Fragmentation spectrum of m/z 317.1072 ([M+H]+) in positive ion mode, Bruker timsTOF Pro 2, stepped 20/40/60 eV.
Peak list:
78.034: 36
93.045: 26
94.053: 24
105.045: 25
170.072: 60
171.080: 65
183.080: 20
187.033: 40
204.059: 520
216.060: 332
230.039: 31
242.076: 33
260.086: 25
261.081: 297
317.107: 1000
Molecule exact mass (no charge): 316.0994. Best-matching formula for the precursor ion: C15H17N4O2S+. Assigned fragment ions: 261.081 C12H13N4OS+, 216.060 C11H10N3S+, 204.059 C10H10N3S+. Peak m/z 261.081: C12H13N4OS+. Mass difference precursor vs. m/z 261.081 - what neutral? C3H4O. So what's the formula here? C15H16N4O2S. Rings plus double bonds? 10. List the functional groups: amide, pyridine. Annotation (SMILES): c1(NC(=O)CNC(=O)CC)ccnc(Sc2ccccn2)c1.
